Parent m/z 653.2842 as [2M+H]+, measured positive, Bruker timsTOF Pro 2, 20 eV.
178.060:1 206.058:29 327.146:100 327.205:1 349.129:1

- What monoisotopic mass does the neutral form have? 326.1379
- Proposed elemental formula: C17H18N4O3
- Write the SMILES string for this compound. Cc1ccc(NC(=O)Cn2c(=O)c(C#N)c(C)n(C)c2=O)c(C)c1
